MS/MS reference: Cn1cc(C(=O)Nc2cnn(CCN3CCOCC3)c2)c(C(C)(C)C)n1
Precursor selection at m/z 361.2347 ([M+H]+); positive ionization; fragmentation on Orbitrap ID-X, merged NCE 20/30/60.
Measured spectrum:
42.0337	53
70.0649	196
84.0805	77
86.0962	27
114.0910	999
204.0631	217
361.2345	599
